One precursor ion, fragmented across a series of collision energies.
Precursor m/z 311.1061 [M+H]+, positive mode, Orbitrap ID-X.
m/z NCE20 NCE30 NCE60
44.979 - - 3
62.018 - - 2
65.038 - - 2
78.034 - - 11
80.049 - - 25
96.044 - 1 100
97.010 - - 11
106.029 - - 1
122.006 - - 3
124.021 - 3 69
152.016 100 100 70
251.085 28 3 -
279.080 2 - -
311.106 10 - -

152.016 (C7H6NOS+) dominates at low energy and 96.044 (C5H6NO+) at high energy.
Question: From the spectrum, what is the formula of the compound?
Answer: C14H18N2O4S
Question: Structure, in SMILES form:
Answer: COC(=O)C1CC(OC)CN1C(=O)c1cccnc1SC
